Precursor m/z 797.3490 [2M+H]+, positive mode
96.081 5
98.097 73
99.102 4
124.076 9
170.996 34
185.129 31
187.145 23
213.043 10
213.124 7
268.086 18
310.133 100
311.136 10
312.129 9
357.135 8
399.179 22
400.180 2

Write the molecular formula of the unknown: C18H27ClN4O4
Identify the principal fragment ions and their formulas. 310.133 C15H21ClN3O2+, 187.145 C9H19N2O2+, 185.129 C9H17N2O2+, 170.996 C6H4ClN2O2+, 98.097 C6H12N+
Canonical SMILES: CC(C)Oc1ncc(Cl)cc1NC(=O)N1CCCC(N(C)CC(=O)O)CC1
Identity: 2-[(1-{[5-chloro-2-(propan-2-yloxy)pyridin-3-yl]carbamoyl}azepan-4-yl)(methyl)amino]acetic acid
MS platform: Bruker timsTOF Pro 2
Which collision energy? 60 eV
CCS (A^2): 258.2
